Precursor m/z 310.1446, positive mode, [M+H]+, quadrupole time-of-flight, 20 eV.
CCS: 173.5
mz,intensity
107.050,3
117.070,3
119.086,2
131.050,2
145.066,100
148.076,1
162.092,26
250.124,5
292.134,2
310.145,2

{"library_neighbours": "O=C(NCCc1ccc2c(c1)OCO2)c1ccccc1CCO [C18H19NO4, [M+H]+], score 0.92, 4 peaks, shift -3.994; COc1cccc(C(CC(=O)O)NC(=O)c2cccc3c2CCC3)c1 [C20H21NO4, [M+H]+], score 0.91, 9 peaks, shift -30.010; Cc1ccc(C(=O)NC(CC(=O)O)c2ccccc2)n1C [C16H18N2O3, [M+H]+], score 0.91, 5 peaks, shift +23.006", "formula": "C19H19NO3", "precursor_ion": "C19H20NO3+", "fragments": "250.124 C17H16NO+; 162.092 C10H12NO+; 145.066 C10H9O+", "neutral_losses": "C2H4O2 (acetic acid) to 250.124", "rdbe": "11", "smiles": "O=C(O)CC(NC(=O)c1cccc2c1CCC2)c1ccccc1"}
